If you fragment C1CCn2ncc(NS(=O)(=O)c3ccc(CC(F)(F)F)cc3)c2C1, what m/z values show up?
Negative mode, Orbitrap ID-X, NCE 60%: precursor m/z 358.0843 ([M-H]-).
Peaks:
++, 5-30%: 175.037 / 68.995 [CF3-] / 139.036 [C8H5F2-]
+++, 30-100%: 159.042 [C8H6F3-] / 223.004 / 63.962 [O2S-]
